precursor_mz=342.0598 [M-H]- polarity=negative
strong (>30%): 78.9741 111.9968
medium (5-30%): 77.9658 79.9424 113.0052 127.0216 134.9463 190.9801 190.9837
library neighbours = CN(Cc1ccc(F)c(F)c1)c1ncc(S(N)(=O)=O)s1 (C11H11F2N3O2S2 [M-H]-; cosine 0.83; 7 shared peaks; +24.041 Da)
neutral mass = 343.0660
candidate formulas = C13H17N3O4S2 (+3.0 ppm), C17H13NO7 (-6.2 ppm), C12H10N9O2P (-7.1 ppm), C13H10ClN9O (-7.6 ppm), C16H11F2N5S (-9.5 ppm); 96 CHNOPSFCl formulas within 10 ppm
formula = C13H17N3O4S2
smiles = COc1ccc(CN(C)c2ncc(S(N)(=O)=O)s2)c(OC)c1
name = 2-{[(2,4-dimethoxyphenyl)methyl](methyl)amino}-1,3-thiazole-5-sulfonamide
instrument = Bruker timsTOF Pro 2
collision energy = 40 eV
ccs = 183.2
